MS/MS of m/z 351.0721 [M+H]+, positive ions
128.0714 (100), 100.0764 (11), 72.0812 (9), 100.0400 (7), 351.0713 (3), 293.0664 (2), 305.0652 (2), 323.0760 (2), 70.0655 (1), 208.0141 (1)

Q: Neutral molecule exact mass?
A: 350.0645
Q: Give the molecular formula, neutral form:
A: C14H14ClF3N2O3
Q: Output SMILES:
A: CN(CC(=O)Nc1ccc(Cl)c(C(F)(F)F)c1)C1CCOC1=O
Q: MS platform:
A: Bruker timsTOF Pro 2
Q: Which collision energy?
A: stepped 20/40/60 eV
Q: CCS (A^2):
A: 176.8
